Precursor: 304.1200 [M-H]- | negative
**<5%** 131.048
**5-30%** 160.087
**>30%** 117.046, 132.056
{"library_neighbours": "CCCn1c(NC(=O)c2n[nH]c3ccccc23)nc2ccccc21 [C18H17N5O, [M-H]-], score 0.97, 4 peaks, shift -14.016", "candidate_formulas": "C17H15N5O (-1.3 ppm), C15H20N3O2P (-6.7 ppm), C9H19F4N5S (-8.0 ppm); 29 CHNOPSFCl formulas within 10 ppm", "formula": "C17H15N5O", "smiles": "CCn1c(NC(=O)c2n[nH]c3ccccc23)nc2ccccc21", "instrument": "Bruker timsTOF Pro 2", "collision_energy": "40 eV", "ccs": "174.6"}
